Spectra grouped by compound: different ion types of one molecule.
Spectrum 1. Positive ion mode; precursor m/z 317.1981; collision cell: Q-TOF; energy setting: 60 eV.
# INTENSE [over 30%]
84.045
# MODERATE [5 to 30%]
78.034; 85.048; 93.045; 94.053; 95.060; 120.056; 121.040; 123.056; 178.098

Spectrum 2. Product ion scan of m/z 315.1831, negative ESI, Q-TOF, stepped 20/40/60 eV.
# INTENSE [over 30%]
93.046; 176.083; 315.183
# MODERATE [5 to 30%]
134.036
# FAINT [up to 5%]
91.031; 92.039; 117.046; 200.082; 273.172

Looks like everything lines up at 316.1908 from 317.1981 as [M+H]+; 316.1904 from 315.1831 as [M-H]- neutral.
1. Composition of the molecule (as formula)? C17H24N4O2
2. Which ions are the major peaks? from the [M-H]- precursor, 200.082 C11H10N3O-; 176.083 C9H10N3O-; 134.036 C6H4N3O-; 93.046 C5H5N2-; 91.031 C5H3N2-
3. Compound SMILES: C=CCNC(=O)c1ccc(NC2CC(=O)N(C(C)(C)C)C2)nc1
